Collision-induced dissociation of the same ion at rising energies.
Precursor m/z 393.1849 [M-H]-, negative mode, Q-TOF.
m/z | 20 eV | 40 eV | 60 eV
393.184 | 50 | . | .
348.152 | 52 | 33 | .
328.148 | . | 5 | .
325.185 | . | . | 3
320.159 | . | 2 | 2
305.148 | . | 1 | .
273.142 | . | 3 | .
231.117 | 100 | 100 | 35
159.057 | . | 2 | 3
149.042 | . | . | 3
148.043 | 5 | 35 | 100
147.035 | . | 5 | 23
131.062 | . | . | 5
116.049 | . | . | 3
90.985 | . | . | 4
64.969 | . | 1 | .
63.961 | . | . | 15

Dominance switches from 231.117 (C10H19N2O2S-) to 148.043 (C5H10NO2S-) across the collision energy range.
fragments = 348.152 C18H24N2O3S-, 231.117 C10H19N2O2S-, 148.043 C5H10NO2S-, 147.035 C5H9NO2S-, 63.961 O2S-
formula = C20H30N2O4S
smiles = COCc1cccc(CC(=O)N2CCCC(S(=O)(=O)NC3CCCC3)C2)c1
